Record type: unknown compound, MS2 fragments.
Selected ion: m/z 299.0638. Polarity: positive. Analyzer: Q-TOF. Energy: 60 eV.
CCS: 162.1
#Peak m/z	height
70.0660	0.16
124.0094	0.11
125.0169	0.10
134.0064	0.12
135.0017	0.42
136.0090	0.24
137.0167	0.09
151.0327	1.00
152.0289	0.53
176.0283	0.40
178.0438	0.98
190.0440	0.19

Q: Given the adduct [M+H]+, what is the neutral mass? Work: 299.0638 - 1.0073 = 298.0565 Da.
65 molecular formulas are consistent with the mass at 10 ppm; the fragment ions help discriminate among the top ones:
C11H11F5N2S +0.7 ppm, 74%
C9H8F2N8S +1.5 ppm, 70%
C11H14N4O2S2 +2.4 ppm, 82%
C11H14N4O2S2 (+2.4 ppm, RDBE 7) gives the best fit to the product ions.
Diagnostic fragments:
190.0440 C9H8N3S+, loss of C2H7NO2S
178.0438 C8H8N3S+, loss of C3H7NO2S
176.0283 C8H6N3S+, loss of C3H9NO2S
152.0289 C6H6N3S+, loss of C5H9NO2S
137.0167 C6H5N2S+, loss of C5H10N2O2S
136.0090 C6H4N2S+, loss of C5H11N2O2S
135.0017 C6H3N2S+, loss of C5H12N2O2S
125.0169 C5H5N2S+, loss of C6H10N2O2S
70.0660 C4H8N+, loss of C7H7N3O2S2; pyrrolinium (proline/pyrrolidine immonium)
Annotation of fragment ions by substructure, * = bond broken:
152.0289 *Nc1ncnc2sccc12
137.0167 *c1ncnc2sccc12
136.0090 *c1ncnc2sccc12
135.0017 *c1ncnc2sccc12
Formula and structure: C11H14N4O2S2; CS(=O)(=O)N1CCC(Nc2ncnc3sccc23)C1
